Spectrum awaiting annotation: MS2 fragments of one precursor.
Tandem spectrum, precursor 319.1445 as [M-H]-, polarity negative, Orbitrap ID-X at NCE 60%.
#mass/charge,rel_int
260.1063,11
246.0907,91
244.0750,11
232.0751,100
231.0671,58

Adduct [M-H]- -> M = 319.1445 + 1.0073 = 320.1518 Da
With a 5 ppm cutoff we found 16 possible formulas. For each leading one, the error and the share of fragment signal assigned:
C10H18F2N8O2 -0.9 ppm, 100%
C12H21F5N2O2 -1.7 ppm, 100%
C20H20N2O2 -2.2 ppm, 100%
C13H17FN8O +2.6 ppm, 100%
C9H22F2N4O6 +3.2 ppm, 100%
Fragment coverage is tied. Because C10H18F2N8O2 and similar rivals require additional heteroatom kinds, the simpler C20H20N2O2 is chosen (-2.2 ppm; RDBE 12).
Going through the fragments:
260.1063 C18H14NO-, loss of C2H5NO
246.0907 C17H12NO-, loss of C3H7NO
244.0750 C17H10NO-, loss of C3H9NO
232.0751 C16H10NO-, loss of C4H9NO
231.0671 C16H9NO-, loss of C4H10NO
Correct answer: COc1cccc(-c2[nH]c3ccccc3c2C2CCC(=O)N2C)c1 with formula C20H20N2O2
